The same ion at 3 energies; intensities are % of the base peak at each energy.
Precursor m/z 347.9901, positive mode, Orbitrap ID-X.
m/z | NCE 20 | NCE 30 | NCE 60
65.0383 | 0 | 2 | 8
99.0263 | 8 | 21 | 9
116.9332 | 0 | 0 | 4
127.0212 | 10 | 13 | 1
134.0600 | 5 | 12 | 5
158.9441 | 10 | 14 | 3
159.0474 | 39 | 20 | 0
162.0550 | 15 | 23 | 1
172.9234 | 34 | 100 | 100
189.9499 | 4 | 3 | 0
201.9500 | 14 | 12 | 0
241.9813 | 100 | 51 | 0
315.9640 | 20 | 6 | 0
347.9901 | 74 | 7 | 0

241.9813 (C9H9BrNO2+) dominates at low energy and 172.9234 (C5H2BrO2+) at high energy.
What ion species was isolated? [M+H]+. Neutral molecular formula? C12H14BrNO4S. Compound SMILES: COC(=O)CSC1CCN(C(=O)c2ccc(Br)o2)C1.
